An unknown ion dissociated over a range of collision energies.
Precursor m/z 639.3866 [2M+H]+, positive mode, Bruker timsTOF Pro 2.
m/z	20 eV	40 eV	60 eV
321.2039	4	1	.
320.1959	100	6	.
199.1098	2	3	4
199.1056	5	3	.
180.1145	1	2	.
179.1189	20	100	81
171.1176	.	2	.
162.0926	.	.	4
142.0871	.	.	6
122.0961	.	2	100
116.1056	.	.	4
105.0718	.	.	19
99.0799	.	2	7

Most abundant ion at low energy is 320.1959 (C17H26N3O3+); at high energy it is 122.0961 (C8H12N+).
- Major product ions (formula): 320.1959 C17H26N3O3+; 179.1189 C10H15N2O+; 122.0961 C8H12N+; 105.0718 C8H9+
- Neutral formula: C17H25N3O3
- Which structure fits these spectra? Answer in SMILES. CC(NC(=O)NCC(=O)NCCc1ccccc1)C1CCCO1
